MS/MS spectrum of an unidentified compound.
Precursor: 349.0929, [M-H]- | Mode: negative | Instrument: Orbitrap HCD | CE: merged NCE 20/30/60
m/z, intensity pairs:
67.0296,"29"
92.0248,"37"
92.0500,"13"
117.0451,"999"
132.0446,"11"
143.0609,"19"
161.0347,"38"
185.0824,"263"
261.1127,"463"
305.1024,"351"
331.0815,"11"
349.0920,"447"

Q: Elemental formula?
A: C18H14N4O4
Q: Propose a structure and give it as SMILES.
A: O=C(O)c1ccc(Nc2ccnc(Nc3cccc(C(=O)O)c3)n2)cc1
